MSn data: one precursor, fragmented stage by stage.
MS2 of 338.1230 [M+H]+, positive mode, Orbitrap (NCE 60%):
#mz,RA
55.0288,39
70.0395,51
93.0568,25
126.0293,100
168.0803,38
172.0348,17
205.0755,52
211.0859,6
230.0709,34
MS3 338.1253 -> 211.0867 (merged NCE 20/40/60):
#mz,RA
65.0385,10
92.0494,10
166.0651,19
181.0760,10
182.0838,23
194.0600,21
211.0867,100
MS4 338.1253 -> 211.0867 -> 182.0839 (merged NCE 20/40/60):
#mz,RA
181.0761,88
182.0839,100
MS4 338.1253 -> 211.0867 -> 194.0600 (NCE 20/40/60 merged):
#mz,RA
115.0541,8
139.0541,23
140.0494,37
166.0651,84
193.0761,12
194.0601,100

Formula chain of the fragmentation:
C17H16N5O3+ -(C4H5N3O2)-> C13H11N2O+ -(CHO)-> C12H10N2+
C17H16N5O3+ -(C4H5N3O2)-> C13H11N2O+ -(H3N)-> C13H8NO+
Anyone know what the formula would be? C17H15N5O3
Any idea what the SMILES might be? Nc1c(C(=O)Nc2ccccc2Nc2ccccc2)[nH]c(=O)[nH]c1=O
